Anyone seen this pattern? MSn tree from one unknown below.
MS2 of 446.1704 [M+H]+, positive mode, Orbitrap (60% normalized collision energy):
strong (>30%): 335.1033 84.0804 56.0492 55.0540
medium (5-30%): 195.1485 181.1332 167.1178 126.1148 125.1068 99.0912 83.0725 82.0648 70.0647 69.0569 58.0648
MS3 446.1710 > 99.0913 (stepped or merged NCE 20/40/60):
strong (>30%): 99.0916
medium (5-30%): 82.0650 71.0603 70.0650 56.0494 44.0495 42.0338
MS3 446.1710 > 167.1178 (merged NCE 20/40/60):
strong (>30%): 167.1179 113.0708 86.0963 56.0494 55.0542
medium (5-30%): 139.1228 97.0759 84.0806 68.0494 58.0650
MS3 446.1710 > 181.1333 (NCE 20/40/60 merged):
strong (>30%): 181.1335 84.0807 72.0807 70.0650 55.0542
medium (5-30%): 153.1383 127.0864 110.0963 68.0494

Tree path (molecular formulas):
C20H27F3N3O3S+ -(C15H16F3NO3S)-> C5H11N2+
C20H27F3N3O3S+ -(C11H12F3NO2S)-> C9H15N2O+
C20H27F3N3O3S+ -(C10H10F3NO2S)-> C10H17N2O+
formula: C20H26F3N3O3S
smiles: O=C1C(N2CCCN(S(=O)(=O)c3ccccc3C(F)(F)F)CC2)CCN1CC1CC1
